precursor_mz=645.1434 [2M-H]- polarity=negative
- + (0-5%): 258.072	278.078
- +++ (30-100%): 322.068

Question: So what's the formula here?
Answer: C11H15F2N3O4S
Question: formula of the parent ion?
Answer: C22H29F4N6O8S2-
Question: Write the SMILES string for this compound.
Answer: CCn1cc(S(=O)(=O)N2CCC(F)(F)C(C(=O)O)C2)cn1
Question: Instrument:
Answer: Bruker timsTOF Pro 2
Question: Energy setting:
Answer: 20 eV
Question: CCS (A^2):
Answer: 223.2
